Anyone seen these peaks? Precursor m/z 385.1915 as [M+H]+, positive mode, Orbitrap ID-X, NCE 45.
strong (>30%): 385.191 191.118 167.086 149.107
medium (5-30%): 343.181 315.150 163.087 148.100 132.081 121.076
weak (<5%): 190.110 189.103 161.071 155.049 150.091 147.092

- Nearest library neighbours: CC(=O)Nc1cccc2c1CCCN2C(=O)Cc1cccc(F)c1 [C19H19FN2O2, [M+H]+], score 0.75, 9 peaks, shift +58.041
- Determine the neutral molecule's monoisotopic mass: 384.1838
- Anyone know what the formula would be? C25H24N2O2
- Formula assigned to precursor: C25H25N2O2+
- What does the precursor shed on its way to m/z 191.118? C14H10O
- Please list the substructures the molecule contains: amide, benzene ring
- What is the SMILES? CC(=O)N1CCCc2cc(NC(=O)Cc3ccc(-c4ccccc4)cc3)ccc21
